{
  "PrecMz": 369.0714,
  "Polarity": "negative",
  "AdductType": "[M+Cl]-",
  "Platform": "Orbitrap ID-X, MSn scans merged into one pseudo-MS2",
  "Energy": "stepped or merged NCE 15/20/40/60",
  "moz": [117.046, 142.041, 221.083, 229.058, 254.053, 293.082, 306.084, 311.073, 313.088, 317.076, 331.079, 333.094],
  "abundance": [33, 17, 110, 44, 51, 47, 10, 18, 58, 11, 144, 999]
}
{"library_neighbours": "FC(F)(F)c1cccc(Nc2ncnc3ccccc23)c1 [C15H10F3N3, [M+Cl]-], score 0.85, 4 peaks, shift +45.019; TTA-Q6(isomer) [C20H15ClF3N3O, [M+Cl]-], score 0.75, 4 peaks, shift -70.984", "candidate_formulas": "C9H19FN2O10 (-1.1 ppm), C15H21Cl2FN2O (+1.5 ppm), C12H22Cl2F2N2O2 (-1.9 ppm), C19H12F2N4 (-3.0 ppm); 41 CHNOPSFCl formulas within 5 ppm", "formula": "C19H12F2N4", "fragments": "333.094 C19H11F2N4-; 313.088 C19H10FN4-; 221.083 C13H9N4-", "smiles": "Fc1ccc(Nc2nc(-c3ccncc3)nc3ccccc23)cc1F"}
